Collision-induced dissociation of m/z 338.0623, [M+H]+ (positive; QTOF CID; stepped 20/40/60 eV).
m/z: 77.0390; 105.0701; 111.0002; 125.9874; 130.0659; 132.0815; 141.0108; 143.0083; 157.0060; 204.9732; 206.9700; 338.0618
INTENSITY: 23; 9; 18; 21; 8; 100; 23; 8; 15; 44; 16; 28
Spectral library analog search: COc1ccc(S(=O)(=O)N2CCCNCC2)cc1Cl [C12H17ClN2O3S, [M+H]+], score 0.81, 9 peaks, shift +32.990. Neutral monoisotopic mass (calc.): 337.0539. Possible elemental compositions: C10H15ClF3NO6 (+3.0 ppm), C16H16ClNO3S (+3.2 ppm), C10H17ClN5O2PS (+6.3 ppm), C14H15F4NS2 (-9.4 ppm); 95 CHNOPSFCl formulas within 10 ppm. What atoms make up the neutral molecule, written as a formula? C16H16ClNO3S. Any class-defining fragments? 77.0390 = phenyl. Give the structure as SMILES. COc1cc(S(=O)(=O)N2CCc3ccccc3C2)ccc1Cl. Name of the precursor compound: 2-(4-chloro-3-methoxybenzenesulfonyl)-1,2,3,4-tetrahydroisoquinoline.
